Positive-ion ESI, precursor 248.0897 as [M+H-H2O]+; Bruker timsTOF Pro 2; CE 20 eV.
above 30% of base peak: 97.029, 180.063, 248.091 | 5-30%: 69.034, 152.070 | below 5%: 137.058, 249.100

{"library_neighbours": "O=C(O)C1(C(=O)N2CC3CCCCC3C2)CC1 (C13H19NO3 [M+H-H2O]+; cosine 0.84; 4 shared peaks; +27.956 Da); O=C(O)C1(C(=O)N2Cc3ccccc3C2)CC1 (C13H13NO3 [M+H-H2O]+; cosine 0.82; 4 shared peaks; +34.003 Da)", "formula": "C11H14F3NO3", "fragments": "180.063 C7H9F3NO+; 152.070 C8H10NO2+; 97.029 C5H5O2+", "rdbe": "4", "groups": "carboxylic acid, amide, piperidine, trifluoromethyl", "smiles": "O=C(O)C1(C(=O)N2CCCC(C(F)(F)F)C2)CC1"}
